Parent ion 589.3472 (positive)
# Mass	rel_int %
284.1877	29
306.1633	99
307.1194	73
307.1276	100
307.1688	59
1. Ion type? [2M+Na]+
2. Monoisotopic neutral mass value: 283.1784
3. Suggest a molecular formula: C15H25NO4
4. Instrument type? Bruker timsTOF Pro 2
5. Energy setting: 60 eV
6. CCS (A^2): 229.4
